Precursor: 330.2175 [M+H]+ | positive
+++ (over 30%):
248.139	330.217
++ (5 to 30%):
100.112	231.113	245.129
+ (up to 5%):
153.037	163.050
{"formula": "C19H27N3O2", "precursor_ion": "C19H28N3O2+", "fragments": "248.139 C13H18N3O2+, 245.129 C14H17N2O2+, 231.113 C13H15N2O2+", "smiles": "c1cc(NC(=O)NC2CCCCC2)cc(C(=O)N2CCCCC2)c1", "instrument": "Orbitrap ID-X", "collision_energy": "20% (normalized)"}
